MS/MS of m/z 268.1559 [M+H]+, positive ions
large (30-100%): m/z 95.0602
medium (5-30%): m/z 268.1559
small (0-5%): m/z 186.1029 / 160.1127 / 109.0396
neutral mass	267.1484
formula	C15H17N5
smiles	Cc1ccnn1-c1ccccc1NCc1nccn1C
instrument	Orbitrap ID-X
collision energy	NCE 20
